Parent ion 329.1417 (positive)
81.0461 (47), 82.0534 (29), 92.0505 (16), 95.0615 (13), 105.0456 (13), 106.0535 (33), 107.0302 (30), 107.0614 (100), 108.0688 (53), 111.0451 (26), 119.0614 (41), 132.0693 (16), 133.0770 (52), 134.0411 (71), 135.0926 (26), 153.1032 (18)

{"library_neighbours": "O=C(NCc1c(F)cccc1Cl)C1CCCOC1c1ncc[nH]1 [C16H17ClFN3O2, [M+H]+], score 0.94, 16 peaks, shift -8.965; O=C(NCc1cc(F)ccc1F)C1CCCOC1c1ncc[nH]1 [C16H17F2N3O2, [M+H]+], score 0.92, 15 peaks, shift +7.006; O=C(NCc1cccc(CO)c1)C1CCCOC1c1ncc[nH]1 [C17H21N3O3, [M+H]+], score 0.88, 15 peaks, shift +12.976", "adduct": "[M+H]+", "candidate_formulas": "C9H24N6O3S2 (-2.2 ppm), C17H17FN4O2 (+2.6 ppm), C12H15F3N8 (-8.4 ppm); 51 CHNOPSFCl formulas within 10 ppm", "formula": "C17H17FN4O2", "fragments": "134.0411 C8H5FN+; 107.0302 C7H4F+; 82.0534 C4H6N2+", "smiles": "C1(C(=O)NCc2ccc(C#N)c(F)c2)CCCOC1c1ncc[nH]1", "instrument": "Bruker timsTOF Pro 2", "collision_energy": "60 eV", "ccs": "180.2"}
